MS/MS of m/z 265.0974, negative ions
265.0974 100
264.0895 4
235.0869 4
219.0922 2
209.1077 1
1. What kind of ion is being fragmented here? [M-H]-
2. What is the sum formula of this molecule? C16H14N2O2
3. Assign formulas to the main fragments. 235.0869 C15H11N2O-
4. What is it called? Tyrphostin AG1433
5. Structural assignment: Cc1cc2ncc(-c3ccc(O)c(O)c3)nc2cc1C
6. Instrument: Orbitrap ID-X
7. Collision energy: merged NCE 20/60
